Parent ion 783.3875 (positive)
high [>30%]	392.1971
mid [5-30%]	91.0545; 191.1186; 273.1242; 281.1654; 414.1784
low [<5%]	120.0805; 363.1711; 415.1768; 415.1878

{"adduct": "[2M+H]+", "formula": "C23H25N3O3", "smiles": "C1C(=O)N(Cc2ccccc2)CC1C(=O)Nc1ccc(N2CCCC2=O)c(C)c1", "instrument": "Bruker timsTOF Pro 2", "collision_energy": "stepped 20/40/60 eV", "ccs": "271.4"}
